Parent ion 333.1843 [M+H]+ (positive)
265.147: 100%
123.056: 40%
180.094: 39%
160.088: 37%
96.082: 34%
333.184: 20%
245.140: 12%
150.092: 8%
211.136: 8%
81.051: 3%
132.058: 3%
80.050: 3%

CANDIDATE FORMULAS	C18H25ClN4 (+0.7 ppm), C15H26ClFN4O (-2.7 ppm), C16H21FN6O (+2.8 ppm), C16H29O5P (+5.3 ppm), C13H27F3N2O2S (+7.5 ppm); 34 CHNOPSFCl formulas within 10 ppm
FORMULA	C16H21FN6O
PRECURSOR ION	C16H22FN6O+
FRAGMENTS	265.147 C13H18FN4O+; 245.140 C13H17N4O+; 211.136 C10H16FN4+; 180.094 C9H11FN3+; 150.092 C9H12NO+; 123.056 C6H7N2O+; 96.082 C6H10N+
SMILES	CN(CC1CC(F)CN1c1cccnn1)C(=O)CCn1cccn1
INSTRUMENT	Bruker timsTOF Pro 2
COLLISION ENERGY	20/40/60 eV combined
CCS	171.4
